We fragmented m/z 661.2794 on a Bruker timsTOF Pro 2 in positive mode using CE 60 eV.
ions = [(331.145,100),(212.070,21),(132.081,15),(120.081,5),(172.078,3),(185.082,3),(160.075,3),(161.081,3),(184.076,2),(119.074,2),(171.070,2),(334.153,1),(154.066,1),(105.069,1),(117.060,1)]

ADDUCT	[2M+H]+
FORMULA	C21H18N2O2
PRECURSOR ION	C42H37N4O4+
GROUPS	amide, benzene ring, pyridine
SMILES	O=C(COc1ccc(-c2ccccc2)nc1)N1CCc2ccccc21
